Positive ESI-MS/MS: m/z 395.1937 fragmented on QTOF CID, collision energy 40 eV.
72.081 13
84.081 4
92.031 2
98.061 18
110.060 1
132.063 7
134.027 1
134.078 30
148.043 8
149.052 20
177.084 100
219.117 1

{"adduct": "[M+H]+", "neutral_mass": "394.1850", "formula": "C16H28F2N4O3S", "smiles": "O=C(NC1CCN(CC(F)F)C1)N1CCC(S(=O)(=O)N2CCCC2)CC1"}
